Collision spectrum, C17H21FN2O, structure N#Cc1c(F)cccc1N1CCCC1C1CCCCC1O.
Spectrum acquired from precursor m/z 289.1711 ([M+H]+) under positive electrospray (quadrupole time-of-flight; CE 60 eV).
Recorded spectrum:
> 30 %: 147.0364 [C8H4FN2+]; 149.0518 [C8H6FN2+]; 172.0563 [C11H7FN+]
5–30 %: 77.0394; 91.0552; 95.0299 [C6H4F+]; 100.0188; 102.0345; 120.0251 [C7H3FN+]; 122.0409 [C7H5FN+]; 127.0303; 134.0406 [C8H5FN+]; 145.0443 [C10H6F+]; 155.0359; 185.0641 [C12H8FN+]; 187.0680 [C11H8FN2+]; 189.0829 [C11H10FN2+]
